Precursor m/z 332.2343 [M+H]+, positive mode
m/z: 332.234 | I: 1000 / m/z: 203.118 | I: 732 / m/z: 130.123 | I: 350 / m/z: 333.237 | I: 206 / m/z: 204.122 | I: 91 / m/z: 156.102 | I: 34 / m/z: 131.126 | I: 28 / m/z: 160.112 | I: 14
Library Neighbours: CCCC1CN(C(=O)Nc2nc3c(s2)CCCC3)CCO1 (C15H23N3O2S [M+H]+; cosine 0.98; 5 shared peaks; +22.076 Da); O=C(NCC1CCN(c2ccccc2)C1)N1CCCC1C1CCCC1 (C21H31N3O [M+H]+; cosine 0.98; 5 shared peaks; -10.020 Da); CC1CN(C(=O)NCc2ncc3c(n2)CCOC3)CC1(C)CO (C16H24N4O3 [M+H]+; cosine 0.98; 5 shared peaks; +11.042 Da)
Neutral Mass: 331.2260
Formula: C19H29N3O2
Groups: alcohol; tertiary amine; urea; benzene ring; piperidine; pyrrolidine
Smiles: CC1CC(CO)CN(C(=O)NC2CCN(C)C2c2ccccc2)C1
Instrument: Bruker timsTOF Pro 2
Collision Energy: 20 eV
Ccs: 185.9
